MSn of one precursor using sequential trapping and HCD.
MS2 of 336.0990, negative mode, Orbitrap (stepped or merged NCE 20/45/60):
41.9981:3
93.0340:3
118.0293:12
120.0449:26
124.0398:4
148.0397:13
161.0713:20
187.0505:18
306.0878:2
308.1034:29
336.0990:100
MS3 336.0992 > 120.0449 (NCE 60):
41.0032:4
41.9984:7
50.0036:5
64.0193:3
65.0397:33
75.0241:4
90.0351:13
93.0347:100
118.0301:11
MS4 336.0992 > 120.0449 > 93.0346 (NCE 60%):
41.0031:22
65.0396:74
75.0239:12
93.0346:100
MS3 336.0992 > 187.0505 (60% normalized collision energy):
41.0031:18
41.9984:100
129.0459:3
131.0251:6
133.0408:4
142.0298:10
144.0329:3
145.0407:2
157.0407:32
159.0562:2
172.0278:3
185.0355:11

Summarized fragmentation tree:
C18H14N3O4- -(C11H8N2O3)-> C7H6NO- -(CHN)-> C6H5O-
C18H14N3O4- -(C8H7NO2)-> C10H7N2O2-
Q: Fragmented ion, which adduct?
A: [M-H]-
Q: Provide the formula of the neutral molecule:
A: C18H15N3O4
Q: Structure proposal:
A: O=C1CCc2cc(NC(=O)c3ccc4c(c3)OCC(=O)N4)ccc2N1
